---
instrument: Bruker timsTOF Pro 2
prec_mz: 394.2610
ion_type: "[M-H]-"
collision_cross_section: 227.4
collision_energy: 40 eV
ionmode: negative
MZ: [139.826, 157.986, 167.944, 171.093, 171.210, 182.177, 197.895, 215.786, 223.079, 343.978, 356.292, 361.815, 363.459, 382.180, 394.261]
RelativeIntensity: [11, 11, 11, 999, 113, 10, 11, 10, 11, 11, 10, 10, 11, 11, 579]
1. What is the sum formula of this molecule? C23H33N5O
2. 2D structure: C1CC(NC(=O)c2cc(-c3ccc(C)c(C)c3)n[nH]2)CCN1C1CCN(C)CC1
3. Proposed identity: 3-(3,4-dimethylphenyl)-N-{1'-methyl-[1,4'-bipiperidin]-4-yl}-1H-pyrazole-5-carboxamide
